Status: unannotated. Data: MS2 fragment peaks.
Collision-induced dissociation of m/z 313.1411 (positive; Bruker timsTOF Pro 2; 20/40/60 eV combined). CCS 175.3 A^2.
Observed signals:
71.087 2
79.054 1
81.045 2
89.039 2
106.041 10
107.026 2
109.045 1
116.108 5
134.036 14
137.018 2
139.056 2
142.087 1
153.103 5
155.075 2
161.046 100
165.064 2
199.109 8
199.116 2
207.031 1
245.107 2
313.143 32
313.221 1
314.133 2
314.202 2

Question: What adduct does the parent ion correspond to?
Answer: [M+H]+
Question: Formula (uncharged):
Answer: C15H16N6O2
Question: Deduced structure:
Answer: Cn1cc(C2OCCC2C(=O)Nc2ccc3nncn3c2)cn1
Question: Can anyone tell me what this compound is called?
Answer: (2S,3S)-2-(1-methyl-1H-pyrazol-4-yl)-N-{[1,2,4]triazolo[4,3-a]pyridin-6-yl}oxolane-3-carboxamide
